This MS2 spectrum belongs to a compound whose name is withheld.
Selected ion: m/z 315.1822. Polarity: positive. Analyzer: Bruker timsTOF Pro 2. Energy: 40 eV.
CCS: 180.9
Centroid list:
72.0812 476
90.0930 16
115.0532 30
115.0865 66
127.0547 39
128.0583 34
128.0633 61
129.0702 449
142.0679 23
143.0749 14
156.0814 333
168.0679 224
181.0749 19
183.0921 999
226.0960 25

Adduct [M+H]+ -> M = 315.1822 - 1.0073 = 314.1749 Da
The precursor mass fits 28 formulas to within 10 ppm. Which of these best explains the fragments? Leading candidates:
C8H24FN8O2P +1.7 ppm, 89%
C17H22N4O2 +2.1 ppm, 95%
C9H26N6O4S +4.1 ppm, 78%
C10H19FN10O +7.0 ppm, 95%
Coverage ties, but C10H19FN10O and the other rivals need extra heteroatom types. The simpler C17H22N4O2 is right (+2.1 ppm; RDBE 9).
Taking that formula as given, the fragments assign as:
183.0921 C12H11N2+, loss of C5H12N2O2
168.0679 C11H8N2+, loss of C6H15N2O2
115.0865 C5H11N2O+, loss of C12H12N2O
72.0812 C4H10N+, loss of C13H13N3O2
Substructures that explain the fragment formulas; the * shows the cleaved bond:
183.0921 *C(C)c1ccc(-c2cncnc2)cc1
168.0679 *C(*)c1ccc(-c2cncnc2)cc1
115.0865 *NC(=O)NCC(*)(C)C
72.0812 *NCC(*)(C)C
Solution: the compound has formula C17H22N4O2 and SMILES CC(NC(=O)NCC(C)(C)O)c1ccc(-c2cncnc2)cc1.
